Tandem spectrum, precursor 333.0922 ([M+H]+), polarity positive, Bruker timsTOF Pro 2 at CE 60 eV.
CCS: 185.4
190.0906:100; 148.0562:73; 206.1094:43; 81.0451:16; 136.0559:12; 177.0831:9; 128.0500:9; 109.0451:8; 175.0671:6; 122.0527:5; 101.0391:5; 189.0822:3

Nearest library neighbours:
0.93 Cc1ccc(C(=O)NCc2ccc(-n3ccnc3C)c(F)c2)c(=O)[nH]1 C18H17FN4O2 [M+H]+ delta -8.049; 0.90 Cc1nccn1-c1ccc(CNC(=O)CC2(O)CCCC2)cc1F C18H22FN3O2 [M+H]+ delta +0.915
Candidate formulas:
C21H13FO3 (+0.2 ppm), C12H23F2O2PS2 (+1.2 ppm), C8H12F4N6O4 (-2.1 ppm), C10H22Cl2N4O2S (+2.6 ppm), C16H14ClFN4O (+2.7 ppm); 87 CHNOPSFCl formulas within 10 ppm
Which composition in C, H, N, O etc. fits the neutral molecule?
C16H14ClFN4O
Ion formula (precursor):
C16H15ClFN4O+
Diagnostic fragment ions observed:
109.0451 = fluorobenzyl
Which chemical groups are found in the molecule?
amide; benzene ring; imidazole; aryl fluoride; aryl chloride
Assigned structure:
Cc1nccn1-c1ccc(CNC(=O)c2cc(Cl)c[nH]2)cc1F
